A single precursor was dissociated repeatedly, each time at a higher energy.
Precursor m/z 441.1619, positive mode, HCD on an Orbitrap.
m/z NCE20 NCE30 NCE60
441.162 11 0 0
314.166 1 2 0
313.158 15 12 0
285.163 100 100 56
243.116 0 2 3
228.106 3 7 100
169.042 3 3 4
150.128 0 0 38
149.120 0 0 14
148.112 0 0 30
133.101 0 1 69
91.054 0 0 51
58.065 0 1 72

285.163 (C14H25N2O2S+) dominates at low energy and 228.106 (C11H18NO2S+) at high energy.
1. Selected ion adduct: [M+H]+
2. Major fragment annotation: 313.158 C15H25N2O3S+, 285.163 C14H25N2O2S+, 228.106 C11H18NO2S+, 150.128 C10H16N+, 149.120 C10H15N+, 148.112 C10H14N+, 133.101 C10H13+, 58.065 C3H8N+
3. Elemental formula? C21H29ClN2O4S
4. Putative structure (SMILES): CC(C)(Oc1ccc(Cl)cc1)C(=O)NC1C2CC3CC1CC(NS(C)(=O)=O)(C3)C2
